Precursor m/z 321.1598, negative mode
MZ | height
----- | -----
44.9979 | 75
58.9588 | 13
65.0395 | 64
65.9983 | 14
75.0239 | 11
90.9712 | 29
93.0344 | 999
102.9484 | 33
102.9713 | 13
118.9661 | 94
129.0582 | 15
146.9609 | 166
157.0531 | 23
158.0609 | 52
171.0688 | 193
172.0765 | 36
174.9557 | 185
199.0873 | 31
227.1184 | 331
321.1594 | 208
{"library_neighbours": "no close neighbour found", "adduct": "[M-H]-", "neutral_mass": "322.1681", "formula": "C20H22N2O2", "fragments": "227.1184 C14H15N2O-; 171.0688 C11H9NO-; 158.0609 C10H8NO-; 93.0344 C6H5O-; 65.0395 C5H5-", "smiles": "Cc1ccc2[nH]c(CNCCCOc3ccccc3)cc(=O)c2c1", "instrument": "Orbitrap ID-X, MSn scans merged into one pseudo-MS2", "collision_energy": "merged NCE 20/30/40/60"}
